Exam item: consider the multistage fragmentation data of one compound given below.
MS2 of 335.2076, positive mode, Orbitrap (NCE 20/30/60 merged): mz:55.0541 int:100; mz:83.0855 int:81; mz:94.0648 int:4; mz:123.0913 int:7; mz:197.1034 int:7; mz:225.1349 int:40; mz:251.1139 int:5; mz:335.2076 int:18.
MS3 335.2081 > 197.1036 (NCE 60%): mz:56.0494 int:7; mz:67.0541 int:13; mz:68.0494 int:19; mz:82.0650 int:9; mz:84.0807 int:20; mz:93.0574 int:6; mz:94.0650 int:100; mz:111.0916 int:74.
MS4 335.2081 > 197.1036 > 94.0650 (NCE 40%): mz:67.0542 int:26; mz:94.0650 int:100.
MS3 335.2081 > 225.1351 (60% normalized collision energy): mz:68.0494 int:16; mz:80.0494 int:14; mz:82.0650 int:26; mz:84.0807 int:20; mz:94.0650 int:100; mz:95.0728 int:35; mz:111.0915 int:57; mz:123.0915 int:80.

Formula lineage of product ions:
C17H27N4O3+ -(C9H14O)-> C8H13N4O2+ -(C2H5N3O2)-> C6H8N+
C17H27N4O3+ -(C7H10O)-> C10H17N4O2+
Question: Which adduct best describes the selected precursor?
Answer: [M+H]+
Question: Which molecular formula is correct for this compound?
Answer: C17H26N4O3
Question: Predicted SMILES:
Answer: CCOC(=O)c1n[nH]c(C2CCN(C(=O)C(C)(C=C)CC)CC2)n1
